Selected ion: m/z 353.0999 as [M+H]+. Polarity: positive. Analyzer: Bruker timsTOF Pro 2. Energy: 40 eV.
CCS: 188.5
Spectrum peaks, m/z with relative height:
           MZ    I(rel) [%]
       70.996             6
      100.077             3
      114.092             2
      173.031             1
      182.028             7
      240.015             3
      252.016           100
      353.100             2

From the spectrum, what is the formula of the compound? C16H20N2O3S2
2D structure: CS(=O)(=O)c1ccc(-c2nc(CN3CCCC3CO)cs2)cc1
